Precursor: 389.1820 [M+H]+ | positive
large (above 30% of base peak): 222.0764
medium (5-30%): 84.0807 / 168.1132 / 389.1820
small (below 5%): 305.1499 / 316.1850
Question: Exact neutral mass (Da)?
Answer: 388.1747
Question: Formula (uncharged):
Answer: C19H24N4O5
Question: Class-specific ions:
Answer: 84.0807 = tetrahydropyridinium (piperidine type)
Question: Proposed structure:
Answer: Cc1noc(C2CCCCN2C(=O)CCN2C(=O)C3C4CCC(O4)C3C2=O)n1
Question: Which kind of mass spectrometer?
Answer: Orbitrap ID-X
Question: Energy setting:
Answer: 20% (normalized)
